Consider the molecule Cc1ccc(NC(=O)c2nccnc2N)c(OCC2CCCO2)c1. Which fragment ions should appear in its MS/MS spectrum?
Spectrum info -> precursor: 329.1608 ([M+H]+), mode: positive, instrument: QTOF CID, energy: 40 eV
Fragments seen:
mz,intensity
67.0296,6
67.0548,7
85.0655,21
94.0402,100
122.0353,13
134.0602,6
200.0821,11
227.0935,56
